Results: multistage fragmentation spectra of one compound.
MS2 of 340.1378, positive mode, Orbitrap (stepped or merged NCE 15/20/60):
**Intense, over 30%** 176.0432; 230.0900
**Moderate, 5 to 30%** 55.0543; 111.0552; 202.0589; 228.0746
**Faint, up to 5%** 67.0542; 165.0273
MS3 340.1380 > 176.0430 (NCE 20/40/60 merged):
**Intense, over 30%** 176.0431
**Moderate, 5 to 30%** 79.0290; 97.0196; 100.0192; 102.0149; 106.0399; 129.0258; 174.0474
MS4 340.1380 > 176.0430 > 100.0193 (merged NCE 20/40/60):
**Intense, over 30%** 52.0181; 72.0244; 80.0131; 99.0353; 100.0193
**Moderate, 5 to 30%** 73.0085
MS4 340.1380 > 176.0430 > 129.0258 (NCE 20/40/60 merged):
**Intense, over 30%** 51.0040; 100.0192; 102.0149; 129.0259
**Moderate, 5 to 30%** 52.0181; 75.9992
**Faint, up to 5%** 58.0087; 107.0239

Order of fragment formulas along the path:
C15H17F3N5O+ -(C9H12N2O)-> C6H5F3N3+ -(CH2FN)-> C5H3F2N2+
Adduct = [M+H]+
Formula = C15H16F3N5O
Smiles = Cc1cnc(OC2CCN(c3nccc(C(F)(F)F)n3)CC2)nc1
